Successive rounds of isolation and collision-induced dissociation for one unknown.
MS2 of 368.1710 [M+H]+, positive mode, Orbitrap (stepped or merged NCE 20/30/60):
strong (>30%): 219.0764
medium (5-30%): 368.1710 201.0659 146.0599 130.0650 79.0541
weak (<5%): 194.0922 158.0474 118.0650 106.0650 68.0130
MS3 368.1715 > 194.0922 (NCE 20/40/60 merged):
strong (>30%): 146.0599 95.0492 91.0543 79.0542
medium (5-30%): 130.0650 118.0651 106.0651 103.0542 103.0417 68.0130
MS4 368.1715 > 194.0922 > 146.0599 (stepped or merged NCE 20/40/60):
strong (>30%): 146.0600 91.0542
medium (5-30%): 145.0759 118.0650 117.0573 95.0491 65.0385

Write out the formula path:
C19H22N5O3+ -(C10H10N2O)-> C9H12N3O2+ -(H4N2O)-> C9H8NO+
1. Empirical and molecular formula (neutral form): C19H21N5O3
2. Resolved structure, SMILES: Cc1ccc(-n2[nH]c(C(=O)N3CCC(c4nc(C)no4)CC3)cc2=O)cc1
